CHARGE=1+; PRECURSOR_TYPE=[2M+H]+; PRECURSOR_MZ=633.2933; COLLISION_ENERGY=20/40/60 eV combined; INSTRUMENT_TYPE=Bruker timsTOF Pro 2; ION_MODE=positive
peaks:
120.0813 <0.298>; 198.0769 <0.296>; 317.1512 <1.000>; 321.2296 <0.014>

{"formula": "C17H20N2O4", "smiles": "c1cc(N2CC(C(=O)N3CCC(C(=O)O)C3)CC2=O)ccc1C"}
